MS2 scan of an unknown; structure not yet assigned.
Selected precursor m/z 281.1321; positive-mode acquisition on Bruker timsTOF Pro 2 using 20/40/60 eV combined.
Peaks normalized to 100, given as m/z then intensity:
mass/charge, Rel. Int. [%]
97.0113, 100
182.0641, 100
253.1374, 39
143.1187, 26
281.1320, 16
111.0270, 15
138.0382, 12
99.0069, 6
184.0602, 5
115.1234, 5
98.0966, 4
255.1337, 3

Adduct [M+H]+ -> M = 281.1321 - 1.0073 = 280.1248 Da
Mass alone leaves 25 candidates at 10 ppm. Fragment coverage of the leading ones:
C14H20N2O2S +1.0 ppm, 95%
C11H21FN2O3S -3.1 ppm, 60%
C9H21ClN6S +4.0 ppm, 71%
C7H17FN8OS +6.5 ppm, 95%
Coverage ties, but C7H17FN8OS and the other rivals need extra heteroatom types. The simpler C14H20N2O2S is right (+1.0 ppm; RDBE 6).
Main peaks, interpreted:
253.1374 C13H21N2OS+, loss of carbon monoxide (CO)
182.0641 C9H12NOS+, loss of C5H9NO
143.1187 C7H15N2O+, loss of C7H6OS
138.0382 C7H8NS+, loss of C7H13NO2
115.1234 C6H15N2+, loss of C8H6O2S
111.0270 C6H7S+, loss of C8H14N2O2
97.0113 C5H5S+, loss of C9H16N2O2
Assign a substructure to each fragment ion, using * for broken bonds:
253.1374 *NCCN(C(=O)CCc1ccsc1)C(*)C(C)C
182.0641 *CCN(*)C(=O)CCc1ccsc1
143.1187 *N1CCNC(=O)C1C(C)C
111.0270 *CCc1ccsc1
Result: 3-(propan-2-yl)-4-[3-(thiophen-3-yl)propanoyl]piperazin-2-one | C14H20N2O2S | CC(C)C1C(=O)NCCN1C(=O)CCc1ccsc1
